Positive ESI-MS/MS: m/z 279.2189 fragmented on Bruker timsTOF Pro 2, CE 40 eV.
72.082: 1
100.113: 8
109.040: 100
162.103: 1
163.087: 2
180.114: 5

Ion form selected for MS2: [M+H]+. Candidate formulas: C12H27FN4O2 (-0.6 ppm), C14H31ClN2O (-3.1 ppm), C15H26N4O (+3.5 ppm), C14H30O5 (+8.3 ppm), C8H23FN10 (+9.0 ppm); 7 CHNOPSFCl formulas within 10 ppm. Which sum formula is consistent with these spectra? C15H26N4O. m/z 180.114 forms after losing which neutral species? C6H13N. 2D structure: [nH]1cc(C)c(C(=O)NCC(C)(C)N2CCCC(C)C2)n1.
